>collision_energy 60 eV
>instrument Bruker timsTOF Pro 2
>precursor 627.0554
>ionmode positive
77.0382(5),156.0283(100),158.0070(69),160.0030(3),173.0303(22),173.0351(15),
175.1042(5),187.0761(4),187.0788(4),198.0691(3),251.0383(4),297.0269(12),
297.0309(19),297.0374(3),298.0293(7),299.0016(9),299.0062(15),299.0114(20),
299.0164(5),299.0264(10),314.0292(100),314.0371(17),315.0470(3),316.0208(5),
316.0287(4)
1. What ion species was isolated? [2M+H]+
2. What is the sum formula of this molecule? C13H12FNO3S2
3. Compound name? N-(3-fluoro-4-methanesulfinylphenyl)benzenesulfonamide
4. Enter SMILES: CS(=O)c1ccc(NS(=O)(=O)c2ccccc2)cc1F
